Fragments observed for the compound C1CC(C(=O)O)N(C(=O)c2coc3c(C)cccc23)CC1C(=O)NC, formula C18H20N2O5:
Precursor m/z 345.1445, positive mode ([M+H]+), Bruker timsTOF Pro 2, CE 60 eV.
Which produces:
ProductMz	I(rel)
159.045	100
131.050	40
103.055	27
77.039	26
82.066	7
110.061	4
102.047	3
